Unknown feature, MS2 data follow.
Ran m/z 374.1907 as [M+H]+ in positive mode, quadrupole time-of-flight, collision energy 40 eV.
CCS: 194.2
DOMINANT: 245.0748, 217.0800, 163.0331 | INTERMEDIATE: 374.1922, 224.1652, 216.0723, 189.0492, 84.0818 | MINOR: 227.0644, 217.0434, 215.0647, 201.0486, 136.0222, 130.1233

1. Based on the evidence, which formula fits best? C20H27N3O2S
2. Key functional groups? amide, benzene ring, piperidine, thiazole
3. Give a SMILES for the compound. CCOC1CCN(C(=O)C2CCN(c3nc4ccccc4s3)CC2)CC1
